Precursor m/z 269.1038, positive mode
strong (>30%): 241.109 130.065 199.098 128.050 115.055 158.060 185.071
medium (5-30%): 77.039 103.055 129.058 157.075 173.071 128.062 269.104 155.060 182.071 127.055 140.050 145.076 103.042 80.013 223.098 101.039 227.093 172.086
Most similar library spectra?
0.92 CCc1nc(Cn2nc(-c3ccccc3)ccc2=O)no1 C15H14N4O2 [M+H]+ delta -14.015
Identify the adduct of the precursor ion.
[M+H]+
Top-ranked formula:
C14H12N4O2
Product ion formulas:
241.109 C13H13N4O+; 185.071 C11H9N2O+; 77.039 C6H5+
Any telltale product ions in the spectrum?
77.039 = phenyl
Identify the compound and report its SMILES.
Cc1nc(Cn2nc(-c3ccccc3)ccc2=O)no1
Instrument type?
Bruker timsTOF Pro 2
Energy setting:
20/40/60 eV combined
Collision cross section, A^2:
159.5
